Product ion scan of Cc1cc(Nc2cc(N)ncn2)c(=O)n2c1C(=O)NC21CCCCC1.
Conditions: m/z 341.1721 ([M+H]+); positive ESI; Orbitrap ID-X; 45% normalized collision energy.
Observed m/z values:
DOMINANT:
188.094 / 216.089
INTERMEDIATE:
161.083 / 262.094
MINOR:
189.078 / 199.062 / 244.084
